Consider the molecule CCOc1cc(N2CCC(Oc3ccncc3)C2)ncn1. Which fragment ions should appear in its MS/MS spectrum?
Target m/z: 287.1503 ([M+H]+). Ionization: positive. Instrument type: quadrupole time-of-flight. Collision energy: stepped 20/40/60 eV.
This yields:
68.0134 67
68.0488 48
70.0653 320
92.0499 54
95.0242 161
96.0448 532
120.0443 128
124.0510 319
164.0821 999
192.1137 755
259.1190 83
287.1511 954
